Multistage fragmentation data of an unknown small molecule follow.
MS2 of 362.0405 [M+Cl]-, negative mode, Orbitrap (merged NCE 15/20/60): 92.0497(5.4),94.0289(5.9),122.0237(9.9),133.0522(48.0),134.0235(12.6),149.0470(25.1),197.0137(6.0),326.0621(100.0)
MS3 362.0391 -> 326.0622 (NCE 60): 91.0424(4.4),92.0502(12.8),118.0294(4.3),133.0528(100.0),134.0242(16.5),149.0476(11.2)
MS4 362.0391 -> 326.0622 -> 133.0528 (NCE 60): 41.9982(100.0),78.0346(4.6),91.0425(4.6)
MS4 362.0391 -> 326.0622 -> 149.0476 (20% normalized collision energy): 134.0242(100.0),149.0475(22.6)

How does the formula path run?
C13H17ClN3O3S2- -(ClH)-> C13H16N3O3S2- -(C5H9N2O2S2)-> C8H7NO-
{"formula": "C13H17N3O3S2", "smiles": "CCSC1=NCCN1S(=O)(=O)c1ccc(NC(C)=O)cc1"}
